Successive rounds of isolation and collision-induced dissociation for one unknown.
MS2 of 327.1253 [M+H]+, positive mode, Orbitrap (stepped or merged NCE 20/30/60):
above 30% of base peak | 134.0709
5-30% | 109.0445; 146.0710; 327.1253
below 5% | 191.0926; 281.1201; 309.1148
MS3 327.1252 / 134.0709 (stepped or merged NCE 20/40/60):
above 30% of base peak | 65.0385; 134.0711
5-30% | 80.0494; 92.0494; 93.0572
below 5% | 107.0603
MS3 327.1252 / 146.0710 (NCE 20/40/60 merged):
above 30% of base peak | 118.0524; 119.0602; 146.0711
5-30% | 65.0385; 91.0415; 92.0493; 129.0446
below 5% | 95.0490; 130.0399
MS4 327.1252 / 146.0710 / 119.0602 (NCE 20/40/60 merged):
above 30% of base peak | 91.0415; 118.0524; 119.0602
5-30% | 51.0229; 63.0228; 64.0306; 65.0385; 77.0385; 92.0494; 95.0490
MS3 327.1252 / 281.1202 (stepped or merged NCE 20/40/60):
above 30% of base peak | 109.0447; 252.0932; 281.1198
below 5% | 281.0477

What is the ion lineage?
C17H16FN4O2+, minus C10H8FNO2 gives C7H8N3+
C17H16FN4O2+, minus C9H8FNO2 gives C8H8N3+, minus CHN gives C7H7N2+
C17H16FN4O2+, minus CH2O2 gives C16H14FN4+
What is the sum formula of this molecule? C17H15FN4O2
Which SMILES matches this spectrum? O=C(Cc1ccccc1F)NCC(=O)Nc1nc2ccccc2[nH]1
Common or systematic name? N-{[(1H-1,3-BENZODIAZOL-2-YL)CARBAMOYL]METHYL}-2-(2-FLUOROPHENYL)ACETAMIDE
